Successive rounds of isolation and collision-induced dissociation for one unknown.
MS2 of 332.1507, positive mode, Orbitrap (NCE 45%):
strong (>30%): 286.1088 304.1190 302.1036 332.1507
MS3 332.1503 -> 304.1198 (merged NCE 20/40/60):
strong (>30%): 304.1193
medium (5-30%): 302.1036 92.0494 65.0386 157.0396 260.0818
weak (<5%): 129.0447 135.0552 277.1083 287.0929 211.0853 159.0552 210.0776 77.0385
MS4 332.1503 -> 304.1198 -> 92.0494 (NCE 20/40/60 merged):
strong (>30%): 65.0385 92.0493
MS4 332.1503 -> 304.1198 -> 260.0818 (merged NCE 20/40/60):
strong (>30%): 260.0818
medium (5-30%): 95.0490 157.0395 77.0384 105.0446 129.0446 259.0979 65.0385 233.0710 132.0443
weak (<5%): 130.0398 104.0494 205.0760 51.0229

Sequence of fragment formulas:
C19H18N5O+ -(C2H4)-> C17H14N5O+ -(C11H8N4O)-> C6H6N+
C19H18N5O+ -(C2H4)-> C17H14N5O+ -(CH4N2)-> C16H10N3O+
Adduct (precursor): [M+H]+. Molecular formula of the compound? C19H17N5O. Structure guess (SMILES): CCOc1ccccc1Nc1ncnc2c1cnn2-c1ccccc1.
